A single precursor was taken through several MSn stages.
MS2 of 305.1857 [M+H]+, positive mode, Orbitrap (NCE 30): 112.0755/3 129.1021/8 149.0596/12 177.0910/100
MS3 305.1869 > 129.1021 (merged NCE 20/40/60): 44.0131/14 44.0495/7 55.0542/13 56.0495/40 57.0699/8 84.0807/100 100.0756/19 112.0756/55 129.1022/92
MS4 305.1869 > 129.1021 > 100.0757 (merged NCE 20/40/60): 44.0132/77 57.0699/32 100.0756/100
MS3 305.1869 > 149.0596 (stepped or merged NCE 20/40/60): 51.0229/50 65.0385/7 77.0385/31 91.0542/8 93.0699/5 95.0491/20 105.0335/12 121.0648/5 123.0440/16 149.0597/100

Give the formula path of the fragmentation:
C17H25N2O3+ -(C11H12O2)-> C6H13N2O+ -(CH3N)-> C5H10NO+
C17H25N2O3+ -(C8H16N2O)-> C9H9O2+
FORMULA	C17H24N2O3
SMILES	O1CCOc2ccc(C(CC)NC(=O)C3CCCNC3)cc21
